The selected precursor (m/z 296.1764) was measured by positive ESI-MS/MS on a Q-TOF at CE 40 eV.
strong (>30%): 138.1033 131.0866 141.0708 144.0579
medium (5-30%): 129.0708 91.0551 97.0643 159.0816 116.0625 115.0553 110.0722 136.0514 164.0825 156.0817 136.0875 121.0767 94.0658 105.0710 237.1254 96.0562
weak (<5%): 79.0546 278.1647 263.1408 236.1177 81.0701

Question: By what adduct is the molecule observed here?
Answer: [M+H]+
Question: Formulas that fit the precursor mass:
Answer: C18H21N3O (+2.2 ppm), C17H26ClNO (-4.0 ppm), C13H27FNO3P (-7.2 ppm), C11H18FN9 (+7.5 ppm); 15 CHNOPSFCl formulas within 10 ppm
Question: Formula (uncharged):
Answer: C18H21N3O
Question: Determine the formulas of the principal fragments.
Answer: 141.0708 C11H9+; 138.1033 C7H12N3+; 131.0866 C10H11+
Question: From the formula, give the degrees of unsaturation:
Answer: 10
Question: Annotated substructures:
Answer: amide; benzene ring; pyrazole
Question: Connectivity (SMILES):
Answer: Cc1ccccc1C1CC1C(=O)Nc1[nH]nc(C2CC2)c1C
Question: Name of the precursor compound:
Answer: N-(3-cyclopropyl-4-methyl-1H-pyrazol-5-yl)-2-(2-methylphenyl)cyclopropane-1-carboxamide
